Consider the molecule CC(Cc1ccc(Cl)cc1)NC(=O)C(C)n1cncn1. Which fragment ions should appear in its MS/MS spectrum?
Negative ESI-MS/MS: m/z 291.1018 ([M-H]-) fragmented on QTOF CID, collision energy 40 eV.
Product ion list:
[165.0779, 8][C7H9N4O-] [125.0158, 100][C7H6Cl-] [68.0260, 53][C2H2N3-]
Ion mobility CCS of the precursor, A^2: 168.7
